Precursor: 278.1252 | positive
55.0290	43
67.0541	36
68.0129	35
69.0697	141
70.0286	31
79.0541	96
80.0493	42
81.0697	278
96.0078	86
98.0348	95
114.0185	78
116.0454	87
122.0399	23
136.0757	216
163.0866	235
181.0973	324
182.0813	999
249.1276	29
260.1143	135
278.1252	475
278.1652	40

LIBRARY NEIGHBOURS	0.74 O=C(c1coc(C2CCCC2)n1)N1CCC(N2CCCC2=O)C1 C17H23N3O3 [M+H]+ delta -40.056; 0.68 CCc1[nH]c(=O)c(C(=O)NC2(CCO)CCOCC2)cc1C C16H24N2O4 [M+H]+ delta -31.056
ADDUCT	[M+H]+
CANDIDATE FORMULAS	C12H15N5O3 (+1.6 ppm), C12H23NO2S2 (+3.3 ppm), C8H19F3N3O2P (+4.4 ppm), C7H16ClN9O (+4.7 ppm); 9 CHNOPSFCl formulas within 5 ppm
FORMULA	C12H15N5O3
PRECURSOR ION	C12H16N5O3+
FRAGMENTS	181.0973 C9H13N2O2+; 163.0866 C9H11N2O+; 136.0757 C8H10NO+
GROUPS	amide
SMILES	c1oc(C2CCCC2)nc1C(=O)NCc1nc(=O)[nH][nH]1
INSTRUMENT	Orbitrap ID-X
COLLISION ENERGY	merged NCE 20/30/60
